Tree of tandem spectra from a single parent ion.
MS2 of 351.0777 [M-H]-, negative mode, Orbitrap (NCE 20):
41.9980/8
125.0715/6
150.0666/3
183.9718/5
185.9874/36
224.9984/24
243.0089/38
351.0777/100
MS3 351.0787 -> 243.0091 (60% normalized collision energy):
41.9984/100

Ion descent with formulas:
C16H17Cl2N4O- -(C6H8N2)-> C10H9Cl2N2O-
formula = C16H18Cl2N4O
smiles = Clc1ccc(N2CCCN(C(=O)c3cc(C)[nH]n3)CC2)cc1Cl
